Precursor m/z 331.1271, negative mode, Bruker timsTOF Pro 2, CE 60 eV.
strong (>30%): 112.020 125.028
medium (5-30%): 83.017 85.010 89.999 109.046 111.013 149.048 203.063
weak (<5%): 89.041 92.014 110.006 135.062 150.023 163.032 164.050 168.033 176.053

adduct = [M-H]-
formula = C18H18F2N2O2
fragments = 125.028 C6H4FNO-; 112.020 C5H3FNO-; 111.013 C5H2FNO-; 109.046 C7H6F-; 83.017 C4H2FN-
name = 5-fluoro-3-{4-[(3-fluorophenyl)methyl]piperidine-1-carbonyl}pyridin-2-ol
smiles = O=C(c1cc(F)cnc1O)N1CCC(Cc2cccc(F)c2)CC1
